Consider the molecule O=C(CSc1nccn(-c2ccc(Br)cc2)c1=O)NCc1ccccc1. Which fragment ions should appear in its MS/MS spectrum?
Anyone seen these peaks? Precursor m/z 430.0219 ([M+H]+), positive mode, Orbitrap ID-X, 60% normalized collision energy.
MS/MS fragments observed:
big peaks, above 30% of base peak | 156.068	294.954
mid-size peaks, 5-30% | 91.054	266.959
small peaks, below 5% | 155.060	188.040	222.987	322.948
